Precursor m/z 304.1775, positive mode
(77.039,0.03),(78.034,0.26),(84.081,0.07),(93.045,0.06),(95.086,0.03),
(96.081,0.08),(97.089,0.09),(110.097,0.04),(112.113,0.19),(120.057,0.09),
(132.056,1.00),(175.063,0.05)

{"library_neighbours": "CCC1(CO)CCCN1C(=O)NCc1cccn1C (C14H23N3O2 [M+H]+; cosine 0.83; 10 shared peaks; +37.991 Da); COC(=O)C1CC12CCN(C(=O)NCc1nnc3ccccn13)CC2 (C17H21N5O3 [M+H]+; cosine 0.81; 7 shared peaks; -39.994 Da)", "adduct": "[M+H]+", "formula": "C15H21N5O2", "smiles": "CC(C)(O)C1CCCN1C(=O)NCc1nnc2ccccn12", "instrument": "Bruker timsTOF Pro 2", "collision_energy": "60 eV", "ccs": "173.2"}
